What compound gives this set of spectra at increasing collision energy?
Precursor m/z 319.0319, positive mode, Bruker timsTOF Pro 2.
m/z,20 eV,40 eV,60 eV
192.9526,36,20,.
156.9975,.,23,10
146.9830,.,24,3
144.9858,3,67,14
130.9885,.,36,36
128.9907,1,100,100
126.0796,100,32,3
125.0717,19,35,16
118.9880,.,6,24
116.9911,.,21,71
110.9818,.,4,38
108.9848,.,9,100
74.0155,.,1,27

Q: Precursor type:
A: [M+H]+
Q: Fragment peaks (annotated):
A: 192.9526 C6H3ClFO2S+, 128.9907 C6H3ClF+, 126.0796 C6H10N2O+, 74.0155 C6H2+
Q: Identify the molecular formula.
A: C12H12ClFN2O3S
Q: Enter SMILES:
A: Cc1noc(C)c1N(C)S(=O)(=O)c1c(F)cccc1Cl
Q: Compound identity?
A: 2-chloro-N-(3,5-dimethyl-1,2-oxazol-4-yl)-6-fluoro-N-methylbenzene-1-sulfonamide
